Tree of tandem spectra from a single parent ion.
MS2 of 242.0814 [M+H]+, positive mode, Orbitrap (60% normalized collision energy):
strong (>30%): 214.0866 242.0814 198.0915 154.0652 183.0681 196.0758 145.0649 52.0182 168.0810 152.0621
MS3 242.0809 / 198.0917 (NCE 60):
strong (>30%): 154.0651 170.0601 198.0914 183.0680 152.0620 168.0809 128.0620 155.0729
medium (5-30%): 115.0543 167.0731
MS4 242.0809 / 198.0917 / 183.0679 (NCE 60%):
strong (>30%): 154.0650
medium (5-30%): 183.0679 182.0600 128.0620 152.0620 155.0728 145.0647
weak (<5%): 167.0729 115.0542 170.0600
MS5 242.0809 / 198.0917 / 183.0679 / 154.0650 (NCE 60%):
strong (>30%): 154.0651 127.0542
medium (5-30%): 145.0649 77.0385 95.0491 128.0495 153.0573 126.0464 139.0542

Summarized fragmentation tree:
C14H12NO3+, minus CO2 gives C13H12NO+, minus CH3 gives C12H9NO+, minus CHO gives C11H8N+
FORMULA	C14H11NO3
NAME	5-(2,3-dihydro-1-benzofuran-5-yl)pyridine-3-carboxylic acid
SMILES	O=C(O)c1cncc(-c2ccc3c(c2)CCO3)c1
